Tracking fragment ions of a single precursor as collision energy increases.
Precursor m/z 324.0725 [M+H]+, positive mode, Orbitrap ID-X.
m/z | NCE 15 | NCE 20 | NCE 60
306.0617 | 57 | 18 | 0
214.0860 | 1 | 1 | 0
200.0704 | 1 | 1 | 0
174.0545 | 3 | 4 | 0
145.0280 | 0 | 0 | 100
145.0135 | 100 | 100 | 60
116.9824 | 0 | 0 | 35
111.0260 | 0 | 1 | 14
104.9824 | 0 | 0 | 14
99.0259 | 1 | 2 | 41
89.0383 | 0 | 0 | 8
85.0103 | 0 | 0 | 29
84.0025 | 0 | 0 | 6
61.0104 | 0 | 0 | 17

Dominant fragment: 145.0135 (C6H9S2+) at low energy, 145.0280 (C9H5O2+) at high energy.
FRAGMENTS	306.0617 C15H16NO2S2+, 145.0280 C9H5O2+, 145.0135 C6H9S2+, 116.9824 C4H5S2+, 111.0260 C6H7S+, 104.9824 C3H5S2+, 99.0259 C5H7S+, 85.0103 C4H5S+
FORMULA	C15H17NO3S2
SMILES	C1CSCC(O)(CNC(=O)c2cc3ccccc3o2)CS1
NAME	N-[(6-Hydroxy-1,4-dithiepan-6-yl)methyl]-1-benzofuran-2-carboxamide
